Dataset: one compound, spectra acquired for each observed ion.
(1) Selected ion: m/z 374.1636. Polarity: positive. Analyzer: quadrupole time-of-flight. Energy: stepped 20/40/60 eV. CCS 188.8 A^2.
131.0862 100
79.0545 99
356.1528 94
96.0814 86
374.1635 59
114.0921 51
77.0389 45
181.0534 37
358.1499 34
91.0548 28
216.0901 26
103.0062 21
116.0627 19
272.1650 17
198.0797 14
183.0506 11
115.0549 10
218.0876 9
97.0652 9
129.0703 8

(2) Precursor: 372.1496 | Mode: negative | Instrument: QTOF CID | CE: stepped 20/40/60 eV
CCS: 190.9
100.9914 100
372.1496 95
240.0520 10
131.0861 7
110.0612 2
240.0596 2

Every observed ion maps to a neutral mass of 373.1563 from 374.1636 as [M+H]+, 373.1569 from 372.1496 as [M-H]-.
{"formula": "C20H24ClN3O2", "fragments": "from the [M-H]- precursor, 131.0861 C10H11-; 100.9914 C3H2ClN2-", "smiles": "O=C(Cc1cccc(C2CC2)c1)NC1CC(Cn2cc(Cl)cn2)CC1O"}
